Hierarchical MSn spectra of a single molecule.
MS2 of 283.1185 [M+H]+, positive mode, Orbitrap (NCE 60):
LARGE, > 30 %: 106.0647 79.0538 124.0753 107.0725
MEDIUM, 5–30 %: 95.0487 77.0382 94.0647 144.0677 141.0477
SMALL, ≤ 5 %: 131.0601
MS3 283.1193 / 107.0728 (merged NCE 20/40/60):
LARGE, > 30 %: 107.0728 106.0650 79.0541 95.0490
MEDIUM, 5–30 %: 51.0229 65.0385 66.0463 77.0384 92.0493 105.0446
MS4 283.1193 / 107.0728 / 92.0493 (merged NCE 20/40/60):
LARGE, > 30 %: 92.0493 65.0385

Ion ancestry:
C15H15N4O2+, minus C8H6N3O2 gives C7H9N+, minus CH3 gives C6H6N+
Provide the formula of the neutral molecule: C15H14N4O2
SMILES: Cc1cccc(Cn2nc(C)c3c([N+](=O)[O-])cccc32)n1
What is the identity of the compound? 3-methyl-1-((6-methylpyridin-2-yl)methyl)-4-nitro-1H-indazole
